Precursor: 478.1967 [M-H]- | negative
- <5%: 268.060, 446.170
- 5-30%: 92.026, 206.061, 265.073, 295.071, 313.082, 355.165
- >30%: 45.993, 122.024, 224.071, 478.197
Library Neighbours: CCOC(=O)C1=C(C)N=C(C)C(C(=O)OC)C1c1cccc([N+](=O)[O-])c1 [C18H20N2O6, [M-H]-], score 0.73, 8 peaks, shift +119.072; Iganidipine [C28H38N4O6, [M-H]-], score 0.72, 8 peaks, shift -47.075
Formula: C26H29N3O6
Class: Pyridines and derivatives / Hydropyridines
Groups: ester; methoxy; tertiary amine; nitro; benzene ring
Smiles: COC(=O)C1=C(C)NC(C)=C(C(=O)OCCN(C)Cc2ccccc2)C1c1cccc([N+](=O)[O-])c1
Name: Nicardipine
Instrument: Orbitrap ID-X, MSn scans merged into one pseudo-MS2
Collision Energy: stepped or merged NCE 20/30/40/60
